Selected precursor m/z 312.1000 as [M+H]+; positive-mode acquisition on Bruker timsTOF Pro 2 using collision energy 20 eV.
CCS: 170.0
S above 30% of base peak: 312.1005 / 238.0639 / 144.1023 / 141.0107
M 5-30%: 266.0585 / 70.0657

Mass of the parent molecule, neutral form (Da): 311.0924
Best-fit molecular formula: C15H18ClNO4
Q: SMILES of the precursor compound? CCOC(=O)C1CCCN1C(=O)Cc1ccc(O)cc1Cl
Chemical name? ethyl (2R)-1-[2-(2-chloro-4-hydroxyphenyl)acetyl]pyrrolidine-2-carboxylate
